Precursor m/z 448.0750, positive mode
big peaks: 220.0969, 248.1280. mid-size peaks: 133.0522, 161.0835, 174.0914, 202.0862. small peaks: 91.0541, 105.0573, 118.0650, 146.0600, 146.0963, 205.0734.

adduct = [M+H]+
neutral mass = 447.0681
formula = C21H22BrNO5
groups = ester, ketone, benzene ring, aryl bromide
smiles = CCOC(=O)C1=C(CC)NC2=C(C(=O)CCC2)C1c1cc2c(cc1Br)OCO2
instrument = Orbitrap ID-X, MSn scans merged into one pseudo-MS2
collision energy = merged NCE 15/20/40/60
